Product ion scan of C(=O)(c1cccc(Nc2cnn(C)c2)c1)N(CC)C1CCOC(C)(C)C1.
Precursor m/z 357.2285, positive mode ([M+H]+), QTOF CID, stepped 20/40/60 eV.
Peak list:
84.0807 (39)(C5H10N+)  145.0762 (16)(C9H9N2+)  155.0609 (29)(C10H7N2+)  172.0875 (47)(C10H10N3+)  174.1026 (17)(C10H12N3+)  200.0824 (87)(C11H10N3O+)  245.1402 (100)(C13H17N4O+)  357.2284 (30)(C20H29N4O2+)
